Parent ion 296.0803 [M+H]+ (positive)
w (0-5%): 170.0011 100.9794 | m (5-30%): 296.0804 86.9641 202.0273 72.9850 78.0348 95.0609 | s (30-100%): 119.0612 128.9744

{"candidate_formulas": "C10H17NO7S (+1.5 ppm), C13H14ClN3O3 (+2.2 ppm), C12H11F2N5S (+9.2 ppm); 43 CHNOPSFCl formulas within 10 ppm", "formula": "C13H14ClN3O3", "fragments": "202.0273 C8H9ClNO3+, 128.9744 C5H2ClO2+, 119.0612 C7H7N2+", "groups": "amide; methoxy; pyrrolidine; furan; imidazole; aryl chloride", "smiles": "COC1CC(c2ncc[nH]2)N(C(=O)c2ccoc2Cl)C1", "instrument": "Bruker timsTOF Pro 2", "collision_energy": "20/40/60 eV combined", "ccs": "162.2"}
